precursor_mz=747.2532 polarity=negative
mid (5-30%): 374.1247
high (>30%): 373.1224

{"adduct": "[2M-H]-", "formula": "C19H22N2O4S", "instrument": "Bruker timsTOF Pro 2", "collision_energy": "20 eV", "ccs": "260.0"}
